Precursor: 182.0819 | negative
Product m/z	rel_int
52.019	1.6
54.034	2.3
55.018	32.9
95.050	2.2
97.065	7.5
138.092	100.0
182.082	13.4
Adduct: [M-H]-
Formula: C9H13NO3
Rdbe: 4
Smiles: Cc1nc(CC(C)C)oc1C(=O)O
Instrument: Orbitrap ID-X
Collision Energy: merged NCE 15/20/60
